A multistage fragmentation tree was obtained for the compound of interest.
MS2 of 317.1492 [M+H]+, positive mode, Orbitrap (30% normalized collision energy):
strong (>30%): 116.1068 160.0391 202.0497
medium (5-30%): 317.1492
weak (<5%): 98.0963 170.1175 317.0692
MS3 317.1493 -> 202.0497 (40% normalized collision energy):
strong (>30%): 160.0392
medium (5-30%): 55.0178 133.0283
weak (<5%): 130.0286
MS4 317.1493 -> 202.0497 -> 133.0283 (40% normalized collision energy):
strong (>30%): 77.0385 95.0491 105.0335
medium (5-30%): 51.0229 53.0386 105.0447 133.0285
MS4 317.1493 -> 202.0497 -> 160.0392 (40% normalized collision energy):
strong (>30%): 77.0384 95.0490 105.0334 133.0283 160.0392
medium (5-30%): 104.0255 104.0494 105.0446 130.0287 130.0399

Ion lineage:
C17H21N2O4+ -(C6H13NO)-> C11H8NO3+ -(C3H3NO)-> C8H5O2+
C17H21N2O4+ -(C6H13NO)-> C11H8NO3+ -(C2H2O)-> C9H6NO2+
- MolecularFormula: C17H20N2O4
- Can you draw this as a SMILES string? C1C(C)OC(C)CN1C(=O)CCN1C(=O)c2ccccc2C1=O
